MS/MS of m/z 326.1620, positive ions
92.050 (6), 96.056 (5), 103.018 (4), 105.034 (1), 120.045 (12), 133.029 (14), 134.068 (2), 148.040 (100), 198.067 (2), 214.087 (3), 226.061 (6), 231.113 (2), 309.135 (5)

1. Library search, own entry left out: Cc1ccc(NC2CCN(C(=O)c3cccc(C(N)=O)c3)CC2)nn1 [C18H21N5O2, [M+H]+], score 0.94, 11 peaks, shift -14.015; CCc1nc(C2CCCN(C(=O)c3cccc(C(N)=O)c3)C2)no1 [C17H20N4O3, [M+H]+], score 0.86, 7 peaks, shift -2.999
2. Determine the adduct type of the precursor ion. [M+H]+
3. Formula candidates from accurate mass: C17H19N5O2 (+2.6 ppm), C11H21F2N5O4 (-4.4 ppm), C16H23NO6 (+6.7 ppm); 31 CHNOPSFCl formulas within 10 ppm
4. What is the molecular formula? C17H19N5O2
5. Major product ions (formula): 309.135 C17H17N4O2+, 148.040 C8H6NO2+, 133.029 C8H5O2+, 120.045 C7H6NO+, 92.050 C6H6N+
6. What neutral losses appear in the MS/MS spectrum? H3N (ammonia) to 309.135
7. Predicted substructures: amide, benzene ring, piperidine
8. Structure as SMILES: NC(=O)c1cccc(C(=O)N2CCC(Nc3cccnn3)CC2)c1
9. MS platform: Bruker timsTOF Pro 2
10. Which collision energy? 40 eV
11. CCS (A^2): 173.5
